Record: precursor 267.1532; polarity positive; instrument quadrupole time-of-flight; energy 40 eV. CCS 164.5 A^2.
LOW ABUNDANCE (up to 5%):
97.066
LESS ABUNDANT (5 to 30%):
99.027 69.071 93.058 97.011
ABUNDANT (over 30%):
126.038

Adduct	[M+H]+
Formula	C14H22N2OS
Smiles	CN(C)C(CNC(=O)C1CCCC1)c1ccsc1
